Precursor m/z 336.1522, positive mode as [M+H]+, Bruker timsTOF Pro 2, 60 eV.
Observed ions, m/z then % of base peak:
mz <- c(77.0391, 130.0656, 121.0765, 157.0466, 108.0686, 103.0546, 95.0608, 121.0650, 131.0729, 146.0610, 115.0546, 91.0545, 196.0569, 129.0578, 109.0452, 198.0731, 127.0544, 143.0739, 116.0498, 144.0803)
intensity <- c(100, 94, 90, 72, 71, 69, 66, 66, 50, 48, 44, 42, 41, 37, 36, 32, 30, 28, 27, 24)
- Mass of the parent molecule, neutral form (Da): 335.1445
- Which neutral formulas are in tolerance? C17H19F2N3O2 (+1.2 ppm), C12H17N9O3 (-1.5 ppm), C12H20ClF2N7 (+3.7 ppm), C14H26ClN3O2S (+4.5 ppm); 46 CHNOPSFCl formulas within 10 ppm
- Based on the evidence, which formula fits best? C17H19F2N3O2
- Assign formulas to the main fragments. 157.0466 C8H7F2O+; 130.0656 C9H8N+; 121.0765 C7H9N2+; 121.0650 C8H9O+; 108.0686 C6H8N2+; 103.0546 C8H7+; 95.0608 C5H7N2+; 77.0391 C6H5+
- Please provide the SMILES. Cc1ccc(CN2CCOC(c3cccc(OC(F)F)c3)C2)nn1
- What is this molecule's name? 2-[3-(difluoromethoxy)phenyl]-4-[(6-methylpyridazin-3-yl)methyl]morpholine
